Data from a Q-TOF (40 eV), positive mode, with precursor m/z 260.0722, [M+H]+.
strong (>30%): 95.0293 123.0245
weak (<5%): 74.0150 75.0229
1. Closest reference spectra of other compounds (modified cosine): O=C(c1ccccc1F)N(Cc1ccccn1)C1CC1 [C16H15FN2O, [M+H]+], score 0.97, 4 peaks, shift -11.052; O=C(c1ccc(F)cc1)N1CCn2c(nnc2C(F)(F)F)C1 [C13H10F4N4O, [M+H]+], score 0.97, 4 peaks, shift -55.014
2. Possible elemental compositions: C6H12ClF2N5O2 (+0.6 ppm), C14H10FNO3 (+1.7 ppm), C12H12F3NS (+2.6 ppm), C6H17N3O4S2 (-4.3 ppm), C7H15F2N3OS2 (+9.5 ppm); 29 CHNOPSFCl formulas within 10 ppm
3. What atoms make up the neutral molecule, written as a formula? C14H10FNO3
4. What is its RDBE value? 10
5. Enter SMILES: O=C(O)c1cccc(NC(=O)c2ccc(F)cc2)c1
6. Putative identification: 3-(4-fluorobenzamido)benzoic acid
